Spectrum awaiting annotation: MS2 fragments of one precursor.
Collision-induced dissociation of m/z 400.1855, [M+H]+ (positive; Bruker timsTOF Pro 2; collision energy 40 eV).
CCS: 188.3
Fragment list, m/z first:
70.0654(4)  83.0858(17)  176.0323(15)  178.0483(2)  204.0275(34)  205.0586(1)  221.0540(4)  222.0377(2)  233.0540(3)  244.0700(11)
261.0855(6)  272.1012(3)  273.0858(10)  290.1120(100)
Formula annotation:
C19H24F3N3O3
Key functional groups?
amide; pyridine; pyrrolidine; trifluoromethyl
Which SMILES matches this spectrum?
O=C(NC1CCN(C(=O)C2CCCCC2)C1)c1ncccc1OCC(F)(F)F
